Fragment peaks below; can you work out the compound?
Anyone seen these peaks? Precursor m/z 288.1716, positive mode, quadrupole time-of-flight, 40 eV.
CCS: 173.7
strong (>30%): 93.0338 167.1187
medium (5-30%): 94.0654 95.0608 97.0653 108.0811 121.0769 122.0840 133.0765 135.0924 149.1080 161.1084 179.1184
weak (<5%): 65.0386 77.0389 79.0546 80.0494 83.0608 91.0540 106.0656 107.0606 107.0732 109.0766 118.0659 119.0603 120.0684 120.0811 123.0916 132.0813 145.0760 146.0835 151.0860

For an [M+H]+ ion, the uncharged species has mass 288.1716 - 1.0073 = 287.1643 Da.
Within 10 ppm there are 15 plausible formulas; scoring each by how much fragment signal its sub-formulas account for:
C13H22FN3O3 -0.7 ppm, 93%
C16H21N3O2 +3.3 ppm, 100%
C13H25N3O2S -8.4 ppm, 92%
C9H18FN9O +8.7 ppm, 99%
Equal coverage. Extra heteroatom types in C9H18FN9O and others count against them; C16H21N3O2 stands (+3.3 ppm, RDBE 8).
MS2 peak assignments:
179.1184 C10H15N2O+, loss of C6H7NO
167.1187 C9H15N2O+, loss of C7H7NO
149.1080 C9H13N2+, loss of C7H9NO2
135.0924 C8H11N2+, loss of C8H11NO2
133.0765 C8H9N2+, loss of C8H13NO2
121.0769 C7H9N2+, loss of C9H13NO2
97.0653 C6H9O+, loss of C10H13N3O
95.0608 C5H7N2+, loss of C11H15NO2
93.0338 C6H5O+, loss of C10H17N3O
This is 3-cyclopropyl-N-{[(2R,3S)-2-(1-methyl-1H-pyrazol-5-yl)oxan-3-yl]methyl}prop-2-ynamide (C16H21N3O2): Cn1nccc1C1OCCCC1CNC(=O)C#CC1CC1
